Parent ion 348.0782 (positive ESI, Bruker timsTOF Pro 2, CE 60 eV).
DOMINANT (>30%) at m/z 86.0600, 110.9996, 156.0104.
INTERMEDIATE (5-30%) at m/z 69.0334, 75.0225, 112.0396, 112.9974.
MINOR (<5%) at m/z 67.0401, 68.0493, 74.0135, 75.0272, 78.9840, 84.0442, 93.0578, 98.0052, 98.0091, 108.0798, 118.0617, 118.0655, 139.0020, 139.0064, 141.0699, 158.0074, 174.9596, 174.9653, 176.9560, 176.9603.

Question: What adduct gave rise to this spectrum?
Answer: [M+H]+
Question: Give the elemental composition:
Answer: C13H18ClN3O4S
Question: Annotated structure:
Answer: C(N)(=O)CCCNC(=O)NCCS(=O)(=O)c1ccc(Cl)cc1
Question: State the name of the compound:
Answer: 4-({[2-(4-chlorobenzenesulfonyl)ethyl]carbamoyl}amino)butanamide
